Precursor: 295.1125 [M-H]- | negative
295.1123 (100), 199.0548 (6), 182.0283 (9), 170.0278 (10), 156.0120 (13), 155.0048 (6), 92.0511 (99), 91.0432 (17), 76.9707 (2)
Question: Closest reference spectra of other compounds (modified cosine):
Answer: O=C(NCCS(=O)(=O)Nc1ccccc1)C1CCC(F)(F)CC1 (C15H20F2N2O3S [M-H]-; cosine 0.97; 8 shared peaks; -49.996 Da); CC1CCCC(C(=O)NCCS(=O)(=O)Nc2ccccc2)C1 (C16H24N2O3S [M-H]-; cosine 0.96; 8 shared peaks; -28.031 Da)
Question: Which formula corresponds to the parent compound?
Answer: C14H20N2O3S
Question: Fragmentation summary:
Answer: 199.0548 C8H11N2O2S-, 182.0283 C8H8NO2S-, 170.0278 C7H8NO2S-, 156.0120 C6H6NO2S-, 155.0048 C6H5NO2S-, 92.0511 C6H6N-, 91.0432 C6H5N-
Question: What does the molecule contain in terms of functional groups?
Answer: amide; aniline nitrogen; sulfonamide; benzene ring
Question: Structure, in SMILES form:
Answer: CC(C(=O)NCCS(=O)(=O)Nc1ccccc1)C1CC1
Question: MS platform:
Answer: Bruker timsTOF Pro 2
Question: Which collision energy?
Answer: 20/40/60 eV combined
Question: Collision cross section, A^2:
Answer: 169.0
